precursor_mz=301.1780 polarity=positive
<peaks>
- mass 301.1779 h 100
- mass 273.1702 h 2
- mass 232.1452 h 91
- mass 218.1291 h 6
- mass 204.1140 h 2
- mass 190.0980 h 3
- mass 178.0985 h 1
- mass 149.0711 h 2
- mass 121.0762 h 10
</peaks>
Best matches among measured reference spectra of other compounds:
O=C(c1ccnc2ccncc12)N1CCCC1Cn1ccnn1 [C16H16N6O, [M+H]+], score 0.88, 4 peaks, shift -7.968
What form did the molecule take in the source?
[M+H]+
Formula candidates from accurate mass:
C15H20N6O (+2.9 ppm), C15H28N2S2 (+4.4 ppm), C9H22F2N6O3 (-4.7 ppm), C14H24N2O5 (+7.3 ppm); 22 CHNOPSFCl formulas within 10 ppm
So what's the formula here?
C15H20N6O
Assigned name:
N,N-dimethyl-2-[(2S)-2-[(1H-1,2,3-triazol-1-yl)methyl]pyrrolidine-1-carbonyl]pyridin-4-amine
Predicted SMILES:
CN(C)c1ccnc(C(=O)N2CCCC2Cn2ccnn2)c1
Instrument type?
Bruker timsTOF Pro 2
Collision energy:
20 eV
Collision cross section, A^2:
167.2
